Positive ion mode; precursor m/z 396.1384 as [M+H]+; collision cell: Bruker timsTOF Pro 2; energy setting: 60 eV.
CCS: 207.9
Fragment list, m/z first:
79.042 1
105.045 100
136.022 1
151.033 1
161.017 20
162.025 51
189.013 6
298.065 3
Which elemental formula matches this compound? C21H21N3O3S. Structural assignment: O=C(Nc1ccc(OCC2CCOCC2)cc1)c1cnc(-c2ccncc2)s1.
